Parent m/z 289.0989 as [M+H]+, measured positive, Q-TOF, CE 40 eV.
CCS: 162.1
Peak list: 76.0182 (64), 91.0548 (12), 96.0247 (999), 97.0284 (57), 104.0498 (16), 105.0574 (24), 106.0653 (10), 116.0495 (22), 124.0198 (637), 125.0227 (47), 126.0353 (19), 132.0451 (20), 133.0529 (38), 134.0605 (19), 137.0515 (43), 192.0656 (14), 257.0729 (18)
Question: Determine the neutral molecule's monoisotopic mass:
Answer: 288.0910
Question: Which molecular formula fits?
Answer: C15H13FN2O3
Question: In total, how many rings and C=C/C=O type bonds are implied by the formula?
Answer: 10
Question: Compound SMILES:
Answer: COC(=O)c1ccccc1N(C)C(=O)c1cncc(F)c1
